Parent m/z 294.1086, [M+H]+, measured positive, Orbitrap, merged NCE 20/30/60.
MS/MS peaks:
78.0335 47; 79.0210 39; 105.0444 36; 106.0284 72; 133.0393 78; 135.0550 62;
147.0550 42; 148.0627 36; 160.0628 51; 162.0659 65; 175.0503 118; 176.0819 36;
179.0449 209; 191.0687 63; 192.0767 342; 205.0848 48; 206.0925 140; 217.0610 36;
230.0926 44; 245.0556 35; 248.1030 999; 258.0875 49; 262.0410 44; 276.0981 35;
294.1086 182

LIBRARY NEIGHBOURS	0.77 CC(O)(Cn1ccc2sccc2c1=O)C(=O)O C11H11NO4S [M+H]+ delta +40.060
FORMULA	C13H15N3O5
GROUPS	carboxylic acid, amide, alcohol, pyridine
SMILES	Cc1cc(C(=O)NCC(C)(O)C(=O)O)c2c(C)noc2n1
